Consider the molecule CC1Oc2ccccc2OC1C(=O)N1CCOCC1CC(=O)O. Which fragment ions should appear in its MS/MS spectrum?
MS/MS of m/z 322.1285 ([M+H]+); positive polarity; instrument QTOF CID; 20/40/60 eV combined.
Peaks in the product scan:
81.034  34 | 86.062  84 | 103.056  35 | 107.050  63 | 109.029  204 | 121.030  32 | 121.065  37 | 134.037  31 | 149.061  1000 | 185.105  32 | 220.096  37 | 234.114  58 | 262.108  966 | 304.118  213 | 322.130  156
Ion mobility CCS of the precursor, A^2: 168.8
